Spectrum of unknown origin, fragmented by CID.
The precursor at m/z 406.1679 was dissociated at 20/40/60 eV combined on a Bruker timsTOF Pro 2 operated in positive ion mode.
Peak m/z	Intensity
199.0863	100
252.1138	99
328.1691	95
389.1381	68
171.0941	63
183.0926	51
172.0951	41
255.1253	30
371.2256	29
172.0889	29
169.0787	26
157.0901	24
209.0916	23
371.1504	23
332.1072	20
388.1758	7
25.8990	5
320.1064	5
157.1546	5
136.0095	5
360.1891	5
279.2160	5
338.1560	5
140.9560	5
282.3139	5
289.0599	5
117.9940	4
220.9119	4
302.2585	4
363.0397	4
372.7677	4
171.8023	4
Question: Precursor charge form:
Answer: [M+H]+
Question: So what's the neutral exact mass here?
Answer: 405.1601
Question: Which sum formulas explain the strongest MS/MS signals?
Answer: 389.1381 C22H18FN4O2+; 371.1504 C22H19N4O2+; 199.0863 C12H11N2O+
Question: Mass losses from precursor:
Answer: H3N (ammonia) to 389.1381
Question: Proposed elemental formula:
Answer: C22H20FN5O2
Question: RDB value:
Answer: 15
Question: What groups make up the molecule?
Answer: amide, nitrile, benzene ring, pyrazole, aryl fluoride
Question: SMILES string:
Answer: Cc1ccc(-c2nn(CCC#N)cc2C(=O)Nc2ccc(F)c(C(N)=O)c2)cc1C
